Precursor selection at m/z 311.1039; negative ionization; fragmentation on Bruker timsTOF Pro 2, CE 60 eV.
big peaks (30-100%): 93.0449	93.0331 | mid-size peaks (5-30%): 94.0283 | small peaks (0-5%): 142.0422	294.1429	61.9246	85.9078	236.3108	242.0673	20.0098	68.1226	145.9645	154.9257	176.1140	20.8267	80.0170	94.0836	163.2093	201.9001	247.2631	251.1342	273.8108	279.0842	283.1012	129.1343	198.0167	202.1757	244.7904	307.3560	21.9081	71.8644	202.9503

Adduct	[M-H]-
Formula	C17H16N2O4
Smiles	O=C(O)C1CCN(C(=O)c2ccccc2Oc2cccnc2)C1
